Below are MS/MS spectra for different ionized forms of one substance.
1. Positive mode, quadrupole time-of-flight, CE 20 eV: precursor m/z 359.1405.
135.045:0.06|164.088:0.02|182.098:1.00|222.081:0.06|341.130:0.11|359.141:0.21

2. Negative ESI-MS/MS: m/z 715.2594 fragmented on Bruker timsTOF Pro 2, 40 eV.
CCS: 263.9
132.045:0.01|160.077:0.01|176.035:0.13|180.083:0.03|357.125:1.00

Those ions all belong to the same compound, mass 358.1332 from 359.1405 as [M+H]+, 358.1333 from 715.2594 as [2M-H]-.
1. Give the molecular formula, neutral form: C19H19FN2O4
2. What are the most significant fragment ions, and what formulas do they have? from the [2M-H]- precursor, 357.125 C19H18FN2O4-; 176.035 C9H6NO3-
3. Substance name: 3-({[2-(4-fluorophenyl)morpholine-4-carbonyl]amino}methyl)benzoic acid
4. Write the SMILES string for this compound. C1COC(c2ccc(F)cc2)CN1C(=O)NCc1cccc(C(=O)O)c1
